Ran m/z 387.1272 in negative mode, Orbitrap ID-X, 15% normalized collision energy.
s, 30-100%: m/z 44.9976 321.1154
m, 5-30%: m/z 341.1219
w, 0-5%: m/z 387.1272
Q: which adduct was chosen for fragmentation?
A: [M+HCOO]-
Q: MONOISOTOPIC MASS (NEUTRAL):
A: 342.1292
Q: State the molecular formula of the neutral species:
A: C18H16F2N4O
Q: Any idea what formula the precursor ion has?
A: C19H17F2N4O3-
Q: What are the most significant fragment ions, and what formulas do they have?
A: 341.1219 C18H15F2N4O-; 321.1154 C18H14FN4O-
Q: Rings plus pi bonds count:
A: 12
Q: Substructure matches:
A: amide, benzene ring, pyridine, pyrazole, aryl fluoride
Q: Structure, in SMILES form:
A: Cn1cc(-c2cc(CNC(=O)Cc3ccc(F)cc3F)ccn2)cn1
